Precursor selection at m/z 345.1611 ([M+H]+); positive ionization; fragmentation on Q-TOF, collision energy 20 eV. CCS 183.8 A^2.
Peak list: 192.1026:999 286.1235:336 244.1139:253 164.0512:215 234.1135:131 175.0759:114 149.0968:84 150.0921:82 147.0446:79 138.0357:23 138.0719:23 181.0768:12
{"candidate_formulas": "C19H21FN2O3 (+0.6 ppm), C16H26Cl2N4 (+1.1 ppm), C12H26FN2O6P (+7.5 ppm); 62 CHNOPSFCl formulas within 10 ppm", "formula": "C19H21FN2O3", "precursor_ion": "C19H22FN2O3+", "fragments": "286.1235 C17H17FNO2+; 244.1139 C15H15FNO+; 234.1135 C13H16NO3+; 164.0512 C9H7FNO+; 147.0446 C9H7O2+", "groups": "amide, benzene ring, aryl fluoride", "smiles": "CCOc1ccccc1C(CC(=O)Nc1ccccc1F)NC(C)=O"}
